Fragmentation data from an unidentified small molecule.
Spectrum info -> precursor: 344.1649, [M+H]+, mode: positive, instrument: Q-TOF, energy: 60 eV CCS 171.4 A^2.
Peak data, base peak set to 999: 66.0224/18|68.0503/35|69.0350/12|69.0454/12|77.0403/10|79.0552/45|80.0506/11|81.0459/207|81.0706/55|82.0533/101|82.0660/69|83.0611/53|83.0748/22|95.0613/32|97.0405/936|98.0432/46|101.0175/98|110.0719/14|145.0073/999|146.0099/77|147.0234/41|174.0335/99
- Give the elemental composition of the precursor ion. C15H26N3O4S+
- Molecular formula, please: C15H25N3O4S
- Elucidated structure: Cn1nccc1S(=O)(=O)N1CCC(OCC2CCCCO2)CC1
